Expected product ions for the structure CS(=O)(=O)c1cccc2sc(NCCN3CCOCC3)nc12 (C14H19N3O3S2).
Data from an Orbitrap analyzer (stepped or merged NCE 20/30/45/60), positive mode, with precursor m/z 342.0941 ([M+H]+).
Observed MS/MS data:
42.0338; 0.05 (C2H4N+) | 70.0649; 0.18 (C4H8N+) | 84.0805; 0.08 (C5H10N+) | 86.0962; 0.03 (C5H12N+) | 114.0910; 1.00 (C6H12NO+) | 175.0326; 0.03 (C9H7N2S+) | 176.0403; 0.21 (C9H8N2S+) | 255.0257; 0.54 (C10H11N2O2S2+) | 342.0941; 0.77 (C14H20N3O3S2+)
